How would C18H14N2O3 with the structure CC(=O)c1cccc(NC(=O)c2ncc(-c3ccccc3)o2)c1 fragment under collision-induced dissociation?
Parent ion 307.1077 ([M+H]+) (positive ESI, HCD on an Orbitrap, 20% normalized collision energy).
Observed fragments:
DOMINANT, 30-100% | 146.0598 [C9H8NO+]	190.0498	247.0298	307.1078 [C18H15N2O3+]
INTERMEDIATE, 5-30% | 116.0494 [C8H6N+]	118.0650 [C8H8N+]	119.0489 [C8H7O+]	162.0548 [C9H8NO2+]	214.0158	265.0973 [C16H13N2O2+]	268.0268	289.0974 [C18H13N2O2+]
MINOR, 0-5% | 55.0541	105.0335 [C7H5O+]	184.0137
